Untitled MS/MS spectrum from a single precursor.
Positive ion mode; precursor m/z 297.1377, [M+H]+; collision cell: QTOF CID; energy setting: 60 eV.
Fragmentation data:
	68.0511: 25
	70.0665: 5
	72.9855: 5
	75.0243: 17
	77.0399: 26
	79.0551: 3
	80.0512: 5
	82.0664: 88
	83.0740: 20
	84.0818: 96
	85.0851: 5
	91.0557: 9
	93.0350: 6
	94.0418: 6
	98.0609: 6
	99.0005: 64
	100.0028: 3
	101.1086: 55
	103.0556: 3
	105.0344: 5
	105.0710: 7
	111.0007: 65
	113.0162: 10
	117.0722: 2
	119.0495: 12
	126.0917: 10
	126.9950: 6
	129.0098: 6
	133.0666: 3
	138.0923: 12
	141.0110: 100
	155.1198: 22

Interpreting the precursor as [M+H]+ gives M = 297.1377 - 1.0073, i.e. 296.1304 Da.
Of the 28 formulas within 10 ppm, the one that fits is C15H21ClN2O2 (+4.3 ppm, RDBE 6).
Reading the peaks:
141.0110 C7H6ClO+, loss of C8H16N2O
111.0007 C6H4Cl+, loss of C9H18N2O2
101.1086 C5H13N2+, loss of C10H9ClO2
99.0005 C5H4Cl+, loss of C10H18N2O2
84.0818 C5H10N+, loss of C10H12ClNO2
82.0664 C5H8N+, loss of C10H14ClNO2
77.0399 C6H5+, loss of C9H17ClN2O2; phenyl
Identity: 1-[3-(aminomethyl)pyrrolidin-1-yl]-2-(2-chlorophenoxy)butan-1-one, C15H21ClN2O2, structure CCC(Oc1ccccc1Cl)C(=O)N1CCC(CN)C1.
